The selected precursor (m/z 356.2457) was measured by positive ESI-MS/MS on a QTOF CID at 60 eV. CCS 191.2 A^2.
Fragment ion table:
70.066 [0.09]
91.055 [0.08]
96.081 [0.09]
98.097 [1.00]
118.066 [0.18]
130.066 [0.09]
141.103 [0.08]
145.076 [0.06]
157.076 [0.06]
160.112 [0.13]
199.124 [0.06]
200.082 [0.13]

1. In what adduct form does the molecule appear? [M+H]+
2. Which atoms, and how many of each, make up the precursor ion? C20H30N5O+
3. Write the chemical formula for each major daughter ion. 200.082 C11H10N3O+; 98.097 C6H12N+; 96.081 C6H10N+; 91.055 C7H7+; 70.066 C4H8N+
4. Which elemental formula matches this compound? C20H29N5O
5. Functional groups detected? tertiary amine, urea, benzene ring, piperidine, pyrazole
6. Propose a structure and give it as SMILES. Cc1ccccc1-n1ncc(NC(=O)NC2CCN(C)CC2)c1C(C)C
